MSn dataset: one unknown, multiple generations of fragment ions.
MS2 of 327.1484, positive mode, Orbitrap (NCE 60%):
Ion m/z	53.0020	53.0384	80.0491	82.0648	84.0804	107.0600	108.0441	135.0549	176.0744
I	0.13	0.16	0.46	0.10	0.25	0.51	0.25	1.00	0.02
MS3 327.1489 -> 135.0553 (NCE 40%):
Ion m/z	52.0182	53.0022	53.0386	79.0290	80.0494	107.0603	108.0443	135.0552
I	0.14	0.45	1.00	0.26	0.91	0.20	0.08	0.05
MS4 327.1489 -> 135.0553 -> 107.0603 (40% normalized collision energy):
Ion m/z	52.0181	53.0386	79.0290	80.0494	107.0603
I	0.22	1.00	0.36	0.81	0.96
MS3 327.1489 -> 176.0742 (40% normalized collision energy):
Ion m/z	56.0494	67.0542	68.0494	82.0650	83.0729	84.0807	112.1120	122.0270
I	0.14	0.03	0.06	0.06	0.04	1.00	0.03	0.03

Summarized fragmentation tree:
C14H23N4O3S+ -(C7H16N2O2S)-> C7H7N2O+ -(CO)-> C6H7N2+
C14H23N4O3S+ -(C7H9N3O)-> C7H14NO2S+
1. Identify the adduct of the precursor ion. [M+H]+
2. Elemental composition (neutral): C14H22N4O3S
3. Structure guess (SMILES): CCc1ncncc1C(=O)NC1CCN(S(=O)(=O)CC)CC1
